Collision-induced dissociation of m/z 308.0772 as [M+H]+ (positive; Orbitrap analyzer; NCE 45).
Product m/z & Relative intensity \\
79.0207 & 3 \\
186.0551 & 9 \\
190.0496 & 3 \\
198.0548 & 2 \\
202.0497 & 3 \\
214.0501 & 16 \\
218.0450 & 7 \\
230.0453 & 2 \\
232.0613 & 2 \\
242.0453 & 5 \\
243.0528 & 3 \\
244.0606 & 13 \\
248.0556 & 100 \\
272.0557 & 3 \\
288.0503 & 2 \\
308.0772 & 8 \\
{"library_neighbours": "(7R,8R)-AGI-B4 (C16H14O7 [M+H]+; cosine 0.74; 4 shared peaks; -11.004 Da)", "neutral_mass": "307.0692", "candidate_formulas": "C15H9N5O3 (-2.0 ppm), C14H13NO7 (+2.4 ppm), C9H20Cl2FN3OS (+3.6 ppm); 27 CHNOPSFCl formulas within 5 ppm", "formula": "C14H13NO7", "class": "Organoheterocyclic compounds > Quinolines and derivatives > Benzoquinolines", "smiles": "O=C1NC2C(=CC(O)C(O)C2O)c2cc3c(c(O)c21)OCO3", "name": "Narciclasine"}
